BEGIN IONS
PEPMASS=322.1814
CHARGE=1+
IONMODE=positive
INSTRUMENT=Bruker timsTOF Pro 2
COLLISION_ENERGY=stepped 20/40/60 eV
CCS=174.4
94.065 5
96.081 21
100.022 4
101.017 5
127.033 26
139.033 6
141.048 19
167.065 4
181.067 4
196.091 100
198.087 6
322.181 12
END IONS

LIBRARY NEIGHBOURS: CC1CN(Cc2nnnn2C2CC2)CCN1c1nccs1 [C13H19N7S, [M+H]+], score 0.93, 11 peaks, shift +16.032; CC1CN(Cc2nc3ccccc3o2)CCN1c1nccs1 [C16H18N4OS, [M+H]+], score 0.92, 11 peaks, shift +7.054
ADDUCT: [M+H]+
FORMULA: C14H23N7S
FRAGMENTS: 196.091 C9H14N3S+, 141.048 C6H9N2S+, 139.033 C6H7N2S+, 127.033 C5H7N2S+, 96.081 C6H10N+
SMILES: CCCCn1nnnc1CN1CCN(c2nccs2)C(C)C1
